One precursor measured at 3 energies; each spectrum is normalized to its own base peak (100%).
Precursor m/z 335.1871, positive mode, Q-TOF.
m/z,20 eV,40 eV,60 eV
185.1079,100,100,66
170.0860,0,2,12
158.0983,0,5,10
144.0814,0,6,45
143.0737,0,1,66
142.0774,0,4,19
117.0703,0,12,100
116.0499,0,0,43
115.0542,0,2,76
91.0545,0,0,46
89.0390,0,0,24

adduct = [M+H]+
fragments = 185.1079 C12H13N2+, 170.0860 C11H10N2+, 116.0499 C8H6N+, 91.0545 C7H7+, 89.0390 C7H5+
formula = C20H22N4O
smiles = CNC(=O)c1ccccc1NCc1ccc(-n2nc(C)cc2C)cc1
